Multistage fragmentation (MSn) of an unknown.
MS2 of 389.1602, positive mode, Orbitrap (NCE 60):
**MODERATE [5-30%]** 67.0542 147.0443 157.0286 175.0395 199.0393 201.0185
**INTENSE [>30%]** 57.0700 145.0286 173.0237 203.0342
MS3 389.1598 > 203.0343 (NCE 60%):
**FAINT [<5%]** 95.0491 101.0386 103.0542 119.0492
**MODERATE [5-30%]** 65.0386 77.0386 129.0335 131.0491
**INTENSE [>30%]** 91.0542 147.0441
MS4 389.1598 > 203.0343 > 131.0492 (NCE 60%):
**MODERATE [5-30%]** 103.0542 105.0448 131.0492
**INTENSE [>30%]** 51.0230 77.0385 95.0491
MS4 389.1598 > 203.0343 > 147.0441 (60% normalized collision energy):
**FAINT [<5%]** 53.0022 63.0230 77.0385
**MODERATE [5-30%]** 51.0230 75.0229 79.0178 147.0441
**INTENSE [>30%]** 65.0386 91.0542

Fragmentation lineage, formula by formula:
C21H25O7+ -(C10H18O3)-> C11H7O4+ -(C2O2)-> C9H7O2+
ADDUCT	[M+H]+
FORMULA	C21H24O7
SMILES	C(Oc1c2occc2cc2ccc(=O)oc12)C(OC(=O)CC(C)C)C(C)(C)O
NAME	Heraclenol 2'-O-isovalerate
